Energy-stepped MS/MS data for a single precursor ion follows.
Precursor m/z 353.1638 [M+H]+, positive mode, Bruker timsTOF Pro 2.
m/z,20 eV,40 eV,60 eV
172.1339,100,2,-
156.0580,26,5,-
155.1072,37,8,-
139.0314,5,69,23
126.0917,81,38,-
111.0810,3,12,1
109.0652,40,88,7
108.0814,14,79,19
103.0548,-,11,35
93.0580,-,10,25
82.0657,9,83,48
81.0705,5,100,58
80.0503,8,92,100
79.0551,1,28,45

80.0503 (C5H6N+) becomes the base peak at high energy, while 172.1339 (C9H18NO2+) holds that role at low energy.
Question: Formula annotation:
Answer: C18H25ClN2O3
Question: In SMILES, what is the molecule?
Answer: CCOC1CC(NC(=O)NCCc2cccc(Cl)c2)C12CCCO2
